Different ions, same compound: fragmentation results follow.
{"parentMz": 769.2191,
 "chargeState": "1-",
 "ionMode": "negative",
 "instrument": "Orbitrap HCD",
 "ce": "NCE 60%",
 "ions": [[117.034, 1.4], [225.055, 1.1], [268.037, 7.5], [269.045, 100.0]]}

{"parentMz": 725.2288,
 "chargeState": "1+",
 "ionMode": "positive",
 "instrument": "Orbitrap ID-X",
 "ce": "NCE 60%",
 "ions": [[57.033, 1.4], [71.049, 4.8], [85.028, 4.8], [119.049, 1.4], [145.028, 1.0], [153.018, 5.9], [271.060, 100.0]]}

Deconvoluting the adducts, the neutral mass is 724.2209 from 769.2191 as [M+HCOO]-, 724.2215 from 725.2288 as [M+H]+.
Neutral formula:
C33H40O18
Label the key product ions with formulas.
from the [M+H]+ precursor, 271.060 C15H11O5+; 153.018 C7H5O4+; 85.028 C4H5O2+; 71.049 C4H7O+
Which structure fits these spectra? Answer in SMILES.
C1(COC2OC(C)C(O)C(O)C2O)OC(Oc2cc(O)c3c(=O)cc(-c4ccc(O)cc4)oc3c2)C(OC2OC(C)C(O)C(O)C2O)C(O)C1O
Annotated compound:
Ligustroflavone
